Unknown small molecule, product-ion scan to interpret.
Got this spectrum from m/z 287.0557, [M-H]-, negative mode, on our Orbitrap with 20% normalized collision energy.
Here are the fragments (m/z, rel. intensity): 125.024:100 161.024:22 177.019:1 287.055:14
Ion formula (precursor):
C15H11O6-
Which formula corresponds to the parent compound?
C15H12O6
Compound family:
Flavonoids / Flavans
Compound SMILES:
O=C1CC(c2c(O)cccc2O)Oc2cc(O)cc(O)c21
Compound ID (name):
4H-1-Benzopyran-4-one, 2-(2,6-dihydroxyphenyl)-2,3-dihydro-5,7-dihydroxy-, (2S)-
Genus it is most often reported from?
Scutellaria
